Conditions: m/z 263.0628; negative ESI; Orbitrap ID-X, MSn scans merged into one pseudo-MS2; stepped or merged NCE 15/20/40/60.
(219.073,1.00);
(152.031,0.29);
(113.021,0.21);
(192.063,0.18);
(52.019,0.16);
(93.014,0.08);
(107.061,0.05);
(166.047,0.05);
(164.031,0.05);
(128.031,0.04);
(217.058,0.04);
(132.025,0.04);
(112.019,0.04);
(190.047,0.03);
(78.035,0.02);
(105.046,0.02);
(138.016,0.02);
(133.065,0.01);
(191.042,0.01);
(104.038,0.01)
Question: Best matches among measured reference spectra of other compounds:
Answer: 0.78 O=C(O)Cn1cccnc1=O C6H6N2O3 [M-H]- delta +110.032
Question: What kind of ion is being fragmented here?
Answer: [M-H]-
Question: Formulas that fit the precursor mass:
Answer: C9H17N2O3PS (+1.2 ppm), C10H14ClF5 (-1.3 ppm), C13H10F2N2O2 (-3.6 ppm), C6H15F3N4S2 (+4.0 ppm), C7H15ClF2N2O4 (+4.7 ppm); 12 CHNOPSFCl formulas within 5 ppm
Question: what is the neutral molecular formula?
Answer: C13H10F2N2O2
Question: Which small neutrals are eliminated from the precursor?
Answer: CO2 (carbon dioxide) to 219.073, CH2O2 (formic acid (or H2O + CO)) to 217.058
Question: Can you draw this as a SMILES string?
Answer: O=C(O)c1nn(-c2ccc(F)c(F)c2)c2c1CCC2
